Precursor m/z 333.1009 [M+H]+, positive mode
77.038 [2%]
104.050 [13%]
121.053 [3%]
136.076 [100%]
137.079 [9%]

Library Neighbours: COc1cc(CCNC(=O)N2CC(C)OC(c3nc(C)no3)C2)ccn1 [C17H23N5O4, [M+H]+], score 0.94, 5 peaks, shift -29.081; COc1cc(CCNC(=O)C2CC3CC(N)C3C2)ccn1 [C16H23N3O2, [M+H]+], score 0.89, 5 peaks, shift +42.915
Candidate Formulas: C17H17ClN2O3 (+2.6 ppm), C8H22ClN6O2PS (-4.5 ppm), C13H15F3N4OS (+5.3 ppm); 82 CHNOPSFCl formulas within 10 ppm
Formula: C17H17ClN2O3
Precursor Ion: C17H18ClN2O3+
Fragments: 136.076 C8H10NO+, 104.050 C7H6N+
Smiles: COc1cc(CCNC(=O)C2COc3ccc(Cl)cc32)ccn1
Name: 5-chloro-N-[2-(2-methoxypyridin-4-yl)ethyl]-2,3-dihydro-1-benzofuran-3-carboxamide
Instrument: Bruker timsTOF Pro 2
Collision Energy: 40 eV
Ccs: 164.7
